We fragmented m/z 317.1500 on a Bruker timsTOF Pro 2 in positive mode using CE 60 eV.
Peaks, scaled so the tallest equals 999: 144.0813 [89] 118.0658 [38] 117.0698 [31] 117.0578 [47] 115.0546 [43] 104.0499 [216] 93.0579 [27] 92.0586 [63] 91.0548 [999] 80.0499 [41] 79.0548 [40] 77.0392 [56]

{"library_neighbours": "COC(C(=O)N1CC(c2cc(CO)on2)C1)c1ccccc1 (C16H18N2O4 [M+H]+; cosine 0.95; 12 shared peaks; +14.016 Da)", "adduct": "[M+H]+", "neutral_mass": "316.1423", "formula": "C17H20N2O4", "diagnostic_ions": "91.0548 = benzyl/tropylium; 77.0392 = phenyl", "smiles": "CCOC(C(=O)N1CC(c2cc(CO)on2)C1)c1ccccc1"}
